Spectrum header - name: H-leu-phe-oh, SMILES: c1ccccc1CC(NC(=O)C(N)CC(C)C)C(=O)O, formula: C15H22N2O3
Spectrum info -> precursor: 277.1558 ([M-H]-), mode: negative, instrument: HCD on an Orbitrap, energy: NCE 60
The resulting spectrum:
mz,intensity,formula
41.9981,100,CNO-
91.0548,70,C7H7-
112.0764,71,C6H10NO-
129.1029,79,C6H13N2O-
147.0447,39,C9H7O2-
